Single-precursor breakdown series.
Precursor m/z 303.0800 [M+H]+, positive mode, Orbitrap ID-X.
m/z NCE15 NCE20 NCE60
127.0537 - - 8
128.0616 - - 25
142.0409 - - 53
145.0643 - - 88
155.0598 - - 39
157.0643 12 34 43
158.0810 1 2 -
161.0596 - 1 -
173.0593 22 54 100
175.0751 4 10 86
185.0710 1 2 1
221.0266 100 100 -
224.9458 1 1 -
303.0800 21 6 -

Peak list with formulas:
221.0266 C11H9O3S+; 145.0643 C10H9O+; 128.0616 C10H8+
Which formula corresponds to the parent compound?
C15H14N2O3S
Inferred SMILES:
COc1ccc(S(=O)(=O)n2cnc(C)c2)c2ccccc12
